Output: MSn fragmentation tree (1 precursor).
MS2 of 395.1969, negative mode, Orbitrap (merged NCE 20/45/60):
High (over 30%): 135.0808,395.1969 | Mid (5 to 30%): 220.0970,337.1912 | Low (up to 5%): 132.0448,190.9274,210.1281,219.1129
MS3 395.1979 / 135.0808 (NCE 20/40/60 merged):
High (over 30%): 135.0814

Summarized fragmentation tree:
C23H27N2O4-, minus C14H16N2O3 gives C9H11O-
ADDUCT: [M-H]-
FORMULA: C23H28N2O4
SMILES: CC(C)c1ccccc1OCC(=O)Nc1ccc(C(=O)NCC2CCCO2)cc1
